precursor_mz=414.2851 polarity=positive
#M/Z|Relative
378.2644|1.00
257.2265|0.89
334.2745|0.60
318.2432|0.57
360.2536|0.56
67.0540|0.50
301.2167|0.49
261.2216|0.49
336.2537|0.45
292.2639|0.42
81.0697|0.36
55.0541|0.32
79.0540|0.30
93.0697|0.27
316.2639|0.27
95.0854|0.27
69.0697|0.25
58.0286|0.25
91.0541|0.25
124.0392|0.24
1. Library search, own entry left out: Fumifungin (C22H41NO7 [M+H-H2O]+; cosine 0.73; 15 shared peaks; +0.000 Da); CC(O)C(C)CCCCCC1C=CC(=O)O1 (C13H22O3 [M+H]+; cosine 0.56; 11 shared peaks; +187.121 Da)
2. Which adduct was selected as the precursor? [M+H-H2O]+
3. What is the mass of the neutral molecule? 431.2883
4. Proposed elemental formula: C22H41NO7
5. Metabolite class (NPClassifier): Fatty acids > Sphingolipids
6. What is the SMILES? OC(=O)C(NC(C)=O)C(O)C(O)C(O)C=CCCCCCCC(O)CCCCCC
7. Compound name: Sphingofungin D
8. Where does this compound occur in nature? Aspergillus fumigatus
9. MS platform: Orbitrap ID-X
10. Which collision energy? stepped or merged NCE 15/20/60
